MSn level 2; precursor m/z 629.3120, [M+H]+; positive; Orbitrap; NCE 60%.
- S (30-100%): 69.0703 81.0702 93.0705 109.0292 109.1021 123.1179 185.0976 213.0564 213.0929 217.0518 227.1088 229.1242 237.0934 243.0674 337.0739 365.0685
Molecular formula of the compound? C38H44O8
Which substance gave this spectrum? Gambogellic Acid
Q: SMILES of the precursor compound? C=C(C)C1CCC2(C)CC1c1c(O)c3c(c(CC=C(C)C)c1O2)OC12C(=CC4CC1C(C)(C)OC2(CC=C(C)C(=O)O)C4=O)C3=O
Producer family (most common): Clusiaceae
